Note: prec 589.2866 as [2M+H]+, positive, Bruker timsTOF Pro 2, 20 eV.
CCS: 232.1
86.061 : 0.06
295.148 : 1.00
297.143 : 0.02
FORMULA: C15H22N2O2S
FRAGMENTS: 86.061 C4H8NO+
SMILES: CC(C)SCc1cccc(NC(=O)C2COCCN2)c1
